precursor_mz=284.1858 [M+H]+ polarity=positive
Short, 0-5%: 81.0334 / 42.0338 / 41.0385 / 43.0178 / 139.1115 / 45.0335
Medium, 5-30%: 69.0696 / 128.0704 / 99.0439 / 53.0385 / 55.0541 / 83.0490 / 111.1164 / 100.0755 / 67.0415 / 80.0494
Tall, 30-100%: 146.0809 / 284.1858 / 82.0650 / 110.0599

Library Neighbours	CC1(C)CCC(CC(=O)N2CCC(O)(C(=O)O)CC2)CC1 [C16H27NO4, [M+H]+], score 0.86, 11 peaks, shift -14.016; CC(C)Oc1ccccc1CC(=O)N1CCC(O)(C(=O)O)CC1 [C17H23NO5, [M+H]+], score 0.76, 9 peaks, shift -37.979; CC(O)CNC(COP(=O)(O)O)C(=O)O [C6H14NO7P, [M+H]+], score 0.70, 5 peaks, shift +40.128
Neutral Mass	283.1784
Formula	C15H25NO4
Fragments	146.0809 C6H12NO3+, 110.0599 C6H8NO+, 82.0650 C5H8N+
Smiles	O=C(CC1CCCCCC1)N1CCC(O)(C(=O)O)CC1
Instrument	Orbitrap ID-X, MSn scans merged into one pseudo-MS2
Collision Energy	merged NCE 20/30/40/60
